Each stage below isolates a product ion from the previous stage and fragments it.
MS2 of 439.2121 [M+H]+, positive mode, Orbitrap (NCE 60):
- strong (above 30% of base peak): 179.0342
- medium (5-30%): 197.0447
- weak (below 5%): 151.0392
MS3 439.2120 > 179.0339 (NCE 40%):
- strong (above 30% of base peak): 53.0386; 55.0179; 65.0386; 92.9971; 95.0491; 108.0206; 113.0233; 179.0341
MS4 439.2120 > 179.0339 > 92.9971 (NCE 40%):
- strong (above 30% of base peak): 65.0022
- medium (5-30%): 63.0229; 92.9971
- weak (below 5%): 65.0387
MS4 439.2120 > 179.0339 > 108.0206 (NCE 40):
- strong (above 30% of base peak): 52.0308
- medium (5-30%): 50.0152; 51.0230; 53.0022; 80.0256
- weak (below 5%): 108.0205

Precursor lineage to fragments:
C26H31O6+ -(C17H24O2)-> C9H7O4+ -(C3H3O2)-> C6H4O2+
State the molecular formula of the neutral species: C26H30O6. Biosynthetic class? Shikimates and Phenylpropanoids / Flavonoids. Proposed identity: Kurarinone. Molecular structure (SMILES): C=C(C)C(CC=C(C)C)Cc1c(O)cc(OC)c2c1OC(c1ccc(O)cc1O)CC2=O.
